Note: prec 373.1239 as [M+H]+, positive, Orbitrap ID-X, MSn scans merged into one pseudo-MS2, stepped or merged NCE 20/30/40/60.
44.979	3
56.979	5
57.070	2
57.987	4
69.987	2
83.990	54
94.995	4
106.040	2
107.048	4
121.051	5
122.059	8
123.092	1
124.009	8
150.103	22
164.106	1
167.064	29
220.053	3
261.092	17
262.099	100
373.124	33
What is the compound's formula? C17H17FN6OS
Precursor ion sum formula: C17H18FN6OS+
Assigned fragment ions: 261.092 C11H13N6S+
Candidate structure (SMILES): CC(C)Cc1cc(-c2nn3c(COc4ccc(F)cc4)nnc3s2)n[nH]1
